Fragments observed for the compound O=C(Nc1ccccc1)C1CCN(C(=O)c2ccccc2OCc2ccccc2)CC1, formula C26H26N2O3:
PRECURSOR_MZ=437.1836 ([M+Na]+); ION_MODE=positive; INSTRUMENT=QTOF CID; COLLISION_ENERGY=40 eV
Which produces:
strong (>30%): 225.100 226.085 345.122 346.128
medium (5-30%): 227.114 329.126 437.184
weak (<5%): 233.060
Collision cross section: 194.8
